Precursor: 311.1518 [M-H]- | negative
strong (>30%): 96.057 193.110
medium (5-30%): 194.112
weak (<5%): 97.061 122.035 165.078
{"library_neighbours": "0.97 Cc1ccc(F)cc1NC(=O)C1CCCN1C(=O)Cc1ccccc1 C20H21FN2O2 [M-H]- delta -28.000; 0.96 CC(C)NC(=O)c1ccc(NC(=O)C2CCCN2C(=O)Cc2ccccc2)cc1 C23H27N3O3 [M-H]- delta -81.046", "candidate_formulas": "C14H29FO2S2 (-0.7 ppm), C17H20N4O2 (+1.4 ppm), C11H26Cl2N6 (-1.7 ppm), C9H25ClN8S (-6.6 ppm), C11H25ClN4O4 (+8.5 ppm); 30 CHNOPSFCl formulas within 10 ppm", "formula": "C17H20N4O2", "precursor_ion": "C17H19N4O2-", "rdbe": "10", "groups": "amide; benzene ring; pyrrolidine; pyrazole", "smiles": "C1CCC(C(=O)Nc2cc(C)n[nH]2)N1C(=O)Cc1ccccc1", "name": "N-(3-methyl-1H-pyrazol-5-yl)-1-(2-phenylacetyl)pyrrolidine-2-carboxamide", "instrument": "Bruker timsTOF Pro 2", "collision_energy": "40 eV", "ccs": "179.2"}
